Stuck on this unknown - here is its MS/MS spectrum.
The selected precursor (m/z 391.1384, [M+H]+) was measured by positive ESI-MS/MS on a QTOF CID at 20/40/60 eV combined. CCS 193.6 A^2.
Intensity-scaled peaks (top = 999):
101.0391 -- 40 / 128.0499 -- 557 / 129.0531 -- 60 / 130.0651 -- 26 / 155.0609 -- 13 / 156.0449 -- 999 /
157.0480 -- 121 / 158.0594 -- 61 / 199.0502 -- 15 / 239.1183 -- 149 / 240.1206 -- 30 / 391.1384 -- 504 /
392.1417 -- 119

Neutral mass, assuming [M+H]+: 391.1384 - 1.0073 = 390.1311 Da.
Searched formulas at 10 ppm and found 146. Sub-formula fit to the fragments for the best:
C12H17F3N10S +0.2 ppm, 95%
C19H17F3N4O2 +2.0 ppm, 95%
C17H14N10O2 +2.6 ppm, 95%
Candidates C19H17F3N4O2 and C17H14N10O2 share identical fragment coverage; final call C19H17F3N4O2 (+2.0 ppm, RDBE 12).
Fragment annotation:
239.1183 C15H15N2O+, loss of C4H3F3N2O
158.0594 C10H8NO+, loss of C9H10F3N3O
156.0449 C10H6NO+, loss of C9H12F3N3O
128.0499 C9H6N+, loss of C10H12F3N3O2
Fragment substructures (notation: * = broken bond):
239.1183 *C1CCCCN1C(=O)c1cnc2ccccc2c1
158.0594 *C(=O)c1cnc2ccccc2c1
156.0449 *C(=O)c1cnc2ccccc2c1
128.0499 *c1cnc2ccccc2c1
Answer: 3-{2-[5-(2,2,2-trifluoroethyl)-1,3,4-oxadiazol-2-yl]piperidine-1-carbonyl}quinoline; C19H17F3N4O2; O=C(c1cnc2ccccc2c1)N1CCCCC1c1nnc(CC(F)(F)F)o1
No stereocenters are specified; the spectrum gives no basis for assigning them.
